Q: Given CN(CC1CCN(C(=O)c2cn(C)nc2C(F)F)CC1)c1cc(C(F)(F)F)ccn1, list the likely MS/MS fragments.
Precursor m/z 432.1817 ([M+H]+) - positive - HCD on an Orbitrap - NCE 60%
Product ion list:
peaks:
  257.126: 5
  236.120: 3
  216.114: 3
  189.064: 32
  159.036: 100
  141.046: 32
  123.055: 6
  94.065: 2
